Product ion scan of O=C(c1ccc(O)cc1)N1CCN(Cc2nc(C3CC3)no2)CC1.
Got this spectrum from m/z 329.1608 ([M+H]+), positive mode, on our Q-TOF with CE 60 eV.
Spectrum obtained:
121.0293;100, 93.0340;38, 99.0922;14
Collision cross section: 185.9
